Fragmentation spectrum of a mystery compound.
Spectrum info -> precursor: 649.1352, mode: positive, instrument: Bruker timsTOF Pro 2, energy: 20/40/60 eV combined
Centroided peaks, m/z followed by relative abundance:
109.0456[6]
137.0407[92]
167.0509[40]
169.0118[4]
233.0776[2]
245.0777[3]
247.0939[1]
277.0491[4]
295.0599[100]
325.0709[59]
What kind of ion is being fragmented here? [2M+H]+. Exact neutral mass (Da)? 324.0632. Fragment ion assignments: 295.0599 C15H13F2O2S+, 277.0491 C15H11F2OS+, 169.0118 C8H6FOS+. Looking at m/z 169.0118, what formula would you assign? C8H6FOS+. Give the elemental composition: C16H14F2O3S. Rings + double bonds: 9. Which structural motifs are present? benzene ring, aryl fluoride. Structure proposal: O=S(Cc1cccc(F)c1)Cc1cc(F)cc2c1OCOC2.
